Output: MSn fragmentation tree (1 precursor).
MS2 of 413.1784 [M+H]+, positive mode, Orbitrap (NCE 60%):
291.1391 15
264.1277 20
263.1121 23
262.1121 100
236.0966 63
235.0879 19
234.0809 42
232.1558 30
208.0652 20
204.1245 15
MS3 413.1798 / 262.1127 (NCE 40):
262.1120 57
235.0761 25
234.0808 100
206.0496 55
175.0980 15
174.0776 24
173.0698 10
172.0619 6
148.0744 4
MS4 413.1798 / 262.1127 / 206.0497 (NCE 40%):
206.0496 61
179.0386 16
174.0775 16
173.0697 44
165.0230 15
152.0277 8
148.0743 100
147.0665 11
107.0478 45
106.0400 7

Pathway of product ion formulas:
C17H29N6O2S2+, minus C5H13NO2S gives C12H16N5S+, minus C4H8 gives C8H8N5S+
1. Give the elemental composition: C17H28N6O2S2
2. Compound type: Organosulfur compounds > Thioethers > Aryl thioethers
3. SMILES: CCCCS(=O)(=O)N1CCc2c(c(-c3nnc(SCC)n3CC)nn2C)C1
